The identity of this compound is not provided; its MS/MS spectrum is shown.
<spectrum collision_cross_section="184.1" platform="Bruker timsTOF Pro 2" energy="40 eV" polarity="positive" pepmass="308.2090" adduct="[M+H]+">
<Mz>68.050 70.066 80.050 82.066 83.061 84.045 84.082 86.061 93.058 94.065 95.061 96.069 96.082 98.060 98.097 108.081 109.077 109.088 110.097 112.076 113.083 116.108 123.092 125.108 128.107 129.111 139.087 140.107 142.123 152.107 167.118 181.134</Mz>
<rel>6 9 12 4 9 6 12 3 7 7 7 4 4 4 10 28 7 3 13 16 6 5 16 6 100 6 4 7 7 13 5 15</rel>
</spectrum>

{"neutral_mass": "307.2008", "formula": "C15H25N5O2", "rdbe": "6", "smiles": "c1(CN2CC(C)OC(C)C2)cn(CC(=O)NCC2CC2)nn1"}
